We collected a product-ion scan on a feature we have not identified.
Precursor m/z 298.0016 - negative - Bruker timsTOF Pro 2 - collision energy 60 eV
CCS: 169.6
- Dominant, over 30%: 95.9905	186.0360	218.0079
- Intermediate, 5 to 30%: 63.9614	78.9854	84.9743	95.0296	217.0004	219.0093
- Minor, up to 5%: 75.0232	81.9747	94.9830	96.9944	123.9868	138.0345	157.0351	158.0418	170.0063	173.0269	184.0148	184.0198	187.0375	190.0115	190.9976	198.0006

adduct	[M-H]-
formula	C12H10FNO3S2
smiles	CS(=O)(=O)c1ccsc1NC(=O)c1cccc(F)c1
